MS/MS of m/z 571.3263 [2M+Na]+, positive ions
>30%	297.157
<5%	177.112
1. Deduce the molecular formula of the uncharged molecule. C16H22N2O2
2. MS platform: Bruker timsTOF Pro 2
3. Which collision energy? 20 eV
4. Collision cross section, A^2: 237.8
